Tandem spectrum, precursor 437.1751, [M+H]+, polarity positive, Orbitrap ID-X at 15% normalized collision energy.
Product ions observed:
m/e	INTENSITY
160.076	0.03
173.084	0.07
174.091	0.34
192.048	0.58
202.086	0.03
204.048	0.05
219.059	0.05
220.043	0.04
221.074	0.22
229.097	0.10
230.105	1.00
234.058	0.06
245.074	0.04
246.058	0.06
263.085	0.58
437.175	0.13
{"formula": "C22H24N6O2S", "fragments": "263.085 C13H15N2O2S+, 229.097 C13H13N2O2+, 221.074 C11H13N2OS+, 174.091 C11H12NO+, 173.084 C11H11NO+", "class": "Organoheterocyclic compounds > Azoles > Tetrazoles", "groups": "amide; methoxy; thioether; benzene ring; indole", "name": "2-[1-(2-ethylphenyl)tetrazol-5-yl]sulfanyl-N-[2-(6-methoxy-1H-indol-3-yl)ethyl]acetamide", "smiles": "CCc1ccccc1-n1nnnc1SCC(=O)NCCc1c[nH]c2cc(OC)ccc12"}
